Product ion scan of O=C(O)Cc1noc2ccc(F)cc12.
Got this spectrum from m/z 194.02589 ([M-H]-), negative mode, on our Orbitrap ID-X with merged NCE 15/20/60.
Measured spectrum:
MID-SIZE PEAKS (5–30 %)	120.02464 136.02058
BIG PEAKS (> 30 %)	150.03527
